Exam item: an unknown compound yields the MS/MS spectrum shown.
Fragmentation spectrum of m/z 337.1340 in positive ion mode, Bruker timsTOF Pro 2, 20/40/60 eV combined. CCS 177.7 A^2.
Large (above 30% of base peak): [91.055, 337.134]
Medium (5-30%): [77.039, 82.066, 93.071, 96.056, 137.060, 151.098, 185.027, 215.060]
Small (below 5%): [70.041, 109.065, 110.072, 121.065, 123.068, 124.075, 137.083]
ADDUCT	[M+H]+
FORMULA	C15H20N4O3S
SMILES	COc1ccc(C)cc1S(=O)(=O)N1CCC(c2nnc[nH]2)CC1
